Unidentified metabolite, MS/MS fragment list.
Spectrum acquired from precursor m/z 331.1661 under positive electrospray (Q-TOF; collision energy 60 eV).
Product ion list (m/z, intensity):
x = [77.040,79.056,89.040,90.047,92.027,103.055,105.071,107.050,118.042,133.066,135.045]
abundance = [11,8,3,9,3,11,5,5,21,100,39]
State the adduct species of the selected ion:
[M+H]+
Monoisotopic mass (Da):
330.1580
What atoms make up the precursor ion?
C18H23N2O4+
Assignment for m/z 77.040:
C6H5+
Which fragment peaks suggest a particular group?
77.040 = phenyl
Elemental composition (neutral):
C18H22N2O4
SMILES:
c1(-c2cnc(CNC3(C(=O)OC)CCCC3)o2)ccc(OC)cc1
